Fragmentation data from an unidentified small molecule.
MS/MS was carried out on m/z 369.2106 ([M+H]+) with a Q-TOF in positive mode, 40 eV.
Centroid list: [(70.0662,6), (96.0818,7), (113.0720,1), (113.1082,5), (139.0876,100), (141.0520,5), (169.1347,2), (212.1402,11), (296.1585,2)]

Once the [M+H]+ adduct is accounted for, M = 369.2106 - 1.0073 = 368.2033 Da.
My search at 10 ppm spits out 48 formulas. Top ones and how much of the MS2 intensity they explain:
C13H24N10O3 +0.1 ppm, 100%
C15H27F3N4O3 -0.5 ppm, 100%
C18H26F2N4O2 +2.6 ppm, 100%
C17H28N4O5 -7.2 ppm, 100%
Equal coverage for C18H26F2N4O2 and C13H24N10O3 in the MS/MS; the formula we report is C18H26F2N4O2 (+2.6 ppm, RDBE 7).
Identify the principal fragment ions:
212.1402 C10H18N3O2+, loss of C8H9F2N
141.0520 C8H7F2+, loss of C10H20N4O2
113.1082 C6H13N2+, loss of C12H14F2N2O2
96.0818 C6H10N+, loss of C12H17F2N3O2
70.0662 C4H8N+, loss of C14H19F2N3O2
Substructures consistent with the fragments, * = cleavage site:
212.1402 *C(=O)NC1CCN(CC(=O)N(C)C)CC1
141.0520 *C(C)c1ccc(F)c(F)c1
113.1082 *CN1CCC(N*)CC1
96.0818 *CN1CCC(*)CC1
Compound: CC(NC(=O)NC1CCN(CC(=O)N(C)C)CC1)c1ccc(F)c(F)c1; Formula: C18H26F2N4O2
